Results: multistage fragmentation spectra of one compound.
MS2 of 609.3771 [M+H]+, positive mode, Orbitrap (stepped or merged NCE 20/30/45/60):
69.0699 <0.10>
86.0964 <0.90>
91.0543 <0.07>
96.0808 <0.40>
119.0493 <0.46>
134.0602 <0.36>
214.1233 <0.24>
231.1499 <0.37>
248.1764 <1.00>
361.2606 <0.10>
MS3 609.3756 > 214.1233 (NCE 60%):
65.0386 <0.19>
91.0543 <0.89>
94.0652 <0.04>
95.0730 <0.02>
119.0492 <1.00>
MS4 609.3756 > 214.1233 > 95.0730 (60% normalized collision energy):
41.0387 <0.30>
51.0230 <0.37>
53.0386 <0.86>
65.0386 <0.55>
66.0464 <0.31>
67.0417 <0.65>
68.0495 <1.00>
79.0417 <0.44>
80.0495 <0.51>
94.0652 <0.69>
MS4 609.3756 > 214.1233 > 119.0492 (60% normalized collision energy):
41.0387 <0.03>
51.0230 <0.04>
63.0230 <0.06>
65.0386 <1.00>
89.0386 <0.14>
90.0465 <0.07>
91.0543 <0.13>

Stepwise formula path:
C33H49N6O5+ -(C19H33N5O4)-> C14H16NO+ -(C8H7O)-> C6H9N+
C33H49N6O5+ -(C19H33N5O4)-> C14H16NO+ -(C6H9N)-> C8H7O+
Elemental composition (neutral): C33H48N6O5
Elucidated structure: CCC(C)C(NC(=O)C(CC1CCCCC1)NC(=O)c1ccno1)C(=O)NCc1cccc(C(=O)N2CCC(CN)CC2)c1
